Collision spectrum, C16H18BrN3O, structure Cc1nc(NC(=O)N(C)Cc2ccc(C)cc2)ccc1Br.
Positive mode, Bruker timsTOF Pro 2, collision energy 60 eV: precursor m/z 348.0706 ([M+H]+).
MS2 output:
tall (over 30%) | 105.071
medium (5 to 30%) | 77.039 79.055 103.055 142.949 169.960
